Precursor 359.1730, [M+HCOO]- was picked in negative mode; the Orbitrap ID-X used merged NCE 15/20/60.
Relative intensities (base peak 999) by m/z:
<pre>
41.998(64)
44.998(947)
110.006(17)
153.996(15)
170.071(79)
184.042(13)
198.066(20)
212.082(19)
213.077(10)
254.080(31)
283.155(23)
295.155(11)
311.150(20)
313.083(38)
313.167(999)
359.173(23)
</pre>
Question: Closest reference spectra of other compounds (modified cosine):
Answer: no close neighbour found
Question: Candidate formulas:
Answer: C9H24ClFN8O (+0.7 ppm), C17H22N4O2 (+1.7 ppm), C16H27ClN2O2 (-4.2 ppm); 14 CHNOPSFCl formulas within 5 ppm
Question: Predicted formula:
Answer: C17H22N4O2
Question: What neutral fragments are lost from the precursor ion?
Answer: CH2O2 (formic acid from the adduct) to 313.167
Question: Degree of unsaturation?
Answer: 9
Question: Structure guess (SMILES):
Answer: CCC(C)C(CO)NC(=O)c1cccc(Nc2ncccn2)c1
